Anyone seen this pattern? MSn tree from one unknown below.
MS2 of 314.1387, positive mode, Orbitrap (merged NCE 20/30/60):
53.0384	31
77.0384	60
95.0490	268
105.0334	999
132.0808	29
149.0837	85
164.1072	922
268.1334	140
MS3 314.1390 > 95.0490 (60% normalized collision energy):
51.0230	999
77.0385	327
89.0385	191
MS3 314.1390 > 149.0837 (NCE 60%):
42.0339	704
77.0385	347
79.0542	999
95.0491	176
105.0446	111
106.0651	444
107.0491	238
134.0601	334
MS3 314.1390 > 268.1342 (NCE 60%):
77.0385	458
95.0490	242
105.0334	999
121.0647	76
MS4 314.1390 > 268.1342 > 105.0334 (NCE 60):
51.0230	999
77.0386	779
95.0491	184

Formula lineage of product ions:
C18H20NO4+ -(C12H13NO3)-> C6H7O+
C18H20NO4+ -(C9H9O3)-> C9H11NO+
C18H20NO4+ -(CH2O2)-> C17H18NO2+ -(C10H13NO)-> C7H5O+
1. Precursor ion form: [M+H]+
2. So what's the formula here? C18H19NO4
3. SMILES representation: COc1ccccc1CC(C(=O)O)N(C)C(=O)c1ccccc1
